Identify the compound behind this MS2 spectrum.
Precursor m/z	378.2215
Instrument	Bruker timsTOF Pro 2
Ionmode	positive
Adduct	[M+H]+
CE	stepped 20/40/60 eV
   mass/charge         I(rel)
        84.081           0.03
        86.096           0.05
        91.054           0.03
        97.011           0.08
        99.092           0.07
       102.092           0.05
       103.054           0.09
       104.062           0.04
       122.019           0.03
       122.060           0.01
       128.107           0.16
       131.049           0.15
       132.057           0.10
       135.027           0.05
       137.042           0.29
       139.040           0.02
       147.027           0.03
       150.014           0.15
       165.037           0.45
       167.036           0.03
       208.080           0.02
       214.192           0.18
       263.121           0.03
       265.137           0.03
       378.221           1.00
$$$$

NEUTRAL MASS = 377.2137
FORMULA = C20H31N3O2S
SMILES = CCN1CCOC(CN2CCN(C(=O)C3CC3c3sccc3C)CC2)C1
